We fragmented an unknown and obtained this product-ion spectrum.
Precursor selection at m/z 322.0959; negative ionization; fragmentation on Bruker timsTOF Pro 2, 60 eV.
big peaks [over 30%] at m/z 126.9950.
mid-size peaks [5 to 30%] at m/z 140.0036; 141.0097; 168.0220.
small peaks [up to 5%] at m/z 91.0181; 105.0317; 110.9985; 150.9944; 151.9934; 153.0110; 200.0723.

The [M-H]- assignment implies a neutral mass of 322.0959 + 1.0073 = 323.1032 Da.
Filtering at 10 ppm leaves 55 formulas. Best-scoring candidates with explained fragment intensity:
C15H18ClN3O3 -1.5 ppm, 99%
C8H15ClFN9O2 +3.2 ppm, 100%
C13H17N5O3S -6.3 ppm, 100%
While C15H18ClN3O3 and C13H17N5O3S explain an equal share of the peaks, the assignment goes to C15H18ClN3O3 (-1.5 ppm, RDBE 8).
Reading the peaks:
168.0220 C8H7ClNO-, loss of C7H10N2O2
153.0110 C8H6ClO-, loss of C7H11N3O2
126.9950 C6H4ClO-, loss of C9H13N3O2
Candidate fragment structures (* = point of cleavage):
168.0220 *NC1COc2ccc(Cl)cc21
153.0110 *C1COc2ccc(Cl)cc21
126.9950 *Oc1ccc(Cl)cc1*
Output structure NC1CC(CNC(=O)C(=O)NC2COc3ccc(Cl)cc32)C1, formula C15H18ClN3O3.
Caveat: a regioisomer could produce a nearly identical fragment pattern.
